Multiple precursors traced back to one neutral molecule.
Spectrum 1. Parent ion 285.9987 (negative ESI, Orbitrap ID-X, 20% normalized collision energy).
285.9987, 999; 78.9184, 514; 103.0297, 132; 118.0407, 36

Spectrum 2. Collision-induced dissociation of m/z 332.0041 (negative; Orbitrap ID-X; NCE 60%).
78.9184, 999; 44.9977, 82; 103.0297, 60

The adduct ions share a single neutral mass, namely 287.0060 from 285.9987 as [M-H]-, 287.0059 from 332.0041 as [M+HCOO]-.
{"formula": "C13H10BrN3", "fragments": "from the [M+HCOO]- precursor, 103.0297 C6H3N2-; 78.9184 Br-", "smiles": "N#Cc1ccc(NCc2cccc(Br)c2)cn1"}
